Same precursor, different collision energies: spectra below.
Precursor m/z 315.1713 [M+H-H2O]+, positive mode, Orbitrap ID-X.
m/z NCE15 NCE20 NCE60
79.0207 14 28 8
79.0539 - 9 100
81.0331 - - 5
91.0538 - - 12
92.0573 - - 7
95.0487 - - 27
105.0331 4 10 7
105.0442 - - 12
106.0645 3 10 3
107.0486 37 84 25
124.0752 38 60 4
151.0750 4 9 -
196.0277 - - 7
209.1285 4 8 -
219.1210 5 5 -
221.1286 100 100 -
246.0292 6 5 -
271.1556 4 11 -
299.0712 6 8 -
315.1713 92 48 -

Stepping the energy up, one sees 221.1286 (C12H17N2O2+) lose its lead to 79.0539 (C6H7+).
FRAGMENTS	221.1286 C12H17N2O2+, 124.0752 C7H10NO+, 107.0486 C7H7O+, 105.0442 C6H5N2+, 105.0331 C7H5O+, 95.0487 C6H7O+, 91.0538 C7H7+, 79.0539 C6H7+
FORMULA	C18H24N2O4
SMILES	CCCCOc1ccc(NC(=O)NCCC(O)c2ccoc2)cc1
